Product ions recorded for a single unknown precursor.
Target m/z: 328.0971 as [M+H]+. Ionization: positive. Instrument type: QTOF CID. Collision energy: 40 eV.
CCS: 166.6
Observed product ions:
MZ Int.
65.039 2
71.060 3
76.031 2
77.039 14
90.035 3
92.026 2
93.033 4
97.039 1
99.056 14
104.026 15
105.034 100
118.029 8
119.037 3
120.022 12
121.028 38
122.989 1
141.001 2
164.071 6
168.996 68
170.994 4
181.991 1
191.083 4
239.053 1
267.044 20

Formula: C13H17N3O5S
Smiles: C(C)ONC(=O)c1cccc(S(=O)(=O)N2CCNC(=O)C2)c1
